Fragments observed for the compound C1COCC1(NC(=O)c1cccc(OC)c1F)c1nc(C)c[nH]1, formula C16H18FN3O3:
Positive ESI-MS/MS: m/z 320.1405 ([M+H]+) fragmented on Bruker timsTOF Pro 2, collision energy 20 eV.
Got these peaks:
BIG PEAKS (over 30%): 151.087 / 320.141 [C16H19FN3O3+]
MID-SIZE PEAKS (5 to 30%): 123.093 / 170.062 [C8H9FNO2+]
SMALL PEAKS (up to 5%): 123.056 / 153.036 [C8H6FO2+]
Collision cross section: 174.8
